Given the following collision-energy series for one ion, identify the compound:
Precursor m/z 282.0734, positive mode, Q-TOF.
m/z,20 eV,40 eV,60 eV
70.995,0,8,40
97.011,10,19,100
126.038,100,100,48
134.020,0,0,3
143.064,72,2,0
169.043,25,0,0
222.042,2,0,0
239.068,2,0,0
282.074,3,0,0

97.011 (C5H5S+) becomes the base peak at high energy, while 126.038 (C6H8NS+) holds that role at low energy.
Question: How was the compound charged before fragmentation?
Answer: [M+H]+
Question: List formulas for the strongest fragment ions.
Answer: 169.043 C7H9N2OS+, 143.064 C6H11N2S+, 126.038 C6H8NS+, 97.011 C5H5S+
Question: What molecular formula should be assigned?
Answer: C12H15N3OS2
Question: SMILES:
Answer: CCc1nc(CNC(=O)NCc2ccsc2)cs1
